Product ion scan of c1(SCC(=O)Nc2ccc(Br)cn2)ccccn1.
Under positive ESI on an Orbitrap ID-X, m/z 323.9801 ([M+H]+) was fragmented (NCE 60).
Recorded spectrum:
124.021 = 1000 C6H6NS+
152.016 = 771 C7H6NOS+
96.044 = 115
142.032 = 24
172.971 = 22 C5H6BrN2+
78.034 = 21 C5H4N+
